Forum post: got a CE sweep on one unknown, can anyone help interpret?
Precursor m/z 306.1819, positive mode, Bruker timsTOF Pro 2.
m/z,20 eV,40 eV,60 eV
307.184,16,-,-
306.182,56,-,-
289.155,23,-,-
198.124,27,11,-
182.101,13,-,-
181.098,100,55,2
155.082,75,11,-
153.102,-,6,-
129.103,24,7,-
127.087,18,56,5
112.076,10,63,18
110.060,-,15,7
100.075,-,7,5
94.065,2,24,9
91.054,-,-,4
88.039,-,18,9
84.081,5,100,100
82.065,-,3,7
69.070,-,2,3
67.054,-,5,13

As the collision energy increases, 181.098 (C9H13N2O2+) gives way to 84.081 (C5H10N+) as the dominant ion.
Ionization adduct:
[M+H]+
Peak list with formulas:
289.155 C16H21N2O3+; 198.124 C9H16N3O2+; 181.098 C9H13N2O2+; 155.082 C7H11N2O2+; 129.103 C6H13N2O+; 127.087 C6H11N2O+; 112.076 C6H10NO+; 110.060 C6H8NO+
Predicted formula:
C16H23N3O3
Top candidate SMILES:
Cc1cccc(OCCNC(=O)N2CCCC(C(N)=O)C2)c1
